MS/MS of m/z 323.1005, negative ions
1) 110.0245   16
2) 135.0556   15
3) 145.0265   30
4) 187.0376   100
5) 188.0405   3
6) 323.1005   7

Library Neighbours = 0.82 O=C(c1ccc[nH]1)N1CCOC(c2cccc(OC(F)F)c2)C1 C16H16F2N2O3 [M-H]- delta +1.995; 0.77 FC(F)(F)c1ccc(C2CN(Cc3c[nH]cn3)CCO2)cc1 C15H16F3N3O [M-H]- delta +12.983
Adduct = [M-H]-
Candidate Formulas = C16H15F3N2O2 (-2.4 ppm), C18H19ClF2O (-4.5 ppm), C9H18ClFN8S (+9.3 ppm); 61 CHNOPSFCl formulas within 10 ppm
Formula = C16H15F3N2O2
Fragments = 187.0376 C9H6F3O-, 145.0265 C7H4F3-, 135.0556 C7H7N2O-, 110.0245 C5H4NO2-
Rdbe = 9
Smiles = O=C(c1ccc[nH]1)N1CCOC(c2ccc(C(F)(F)F)cc2)C1
Instrument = Bruker timsTOF Pro 2
Collision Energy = 20/40/60 eV combined
Ccs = 182.2
